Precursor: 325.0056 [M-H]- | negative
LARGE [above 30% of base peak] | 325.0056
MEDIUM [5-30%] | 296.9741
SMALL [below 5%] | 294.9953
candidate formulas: C13H11ClN2O4S (+0.2 ppm), C12H3FN8OS (-1.8 ppm), C8H6ClF3N6O3 (-4.1 ppm); 62 CHNOPSFCl formulas within 5 ppm
formula: C13H11ClN2O4S
rdbe: 9
smiles: O=S(=O)(Nc1ccc2c(c1)OCCO2)c1ccc(Cl)nc1
instrument: Orbitrap ID-X
collision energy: NCE 20%
